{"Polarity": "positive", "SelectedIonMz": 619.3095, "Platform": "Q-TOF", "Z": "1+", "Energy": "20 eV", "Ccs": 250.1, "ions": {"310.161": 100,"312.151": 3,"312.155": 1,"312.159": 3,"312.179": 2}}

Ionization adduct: [2M+H]+
Give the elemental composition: C15H23N3O2S
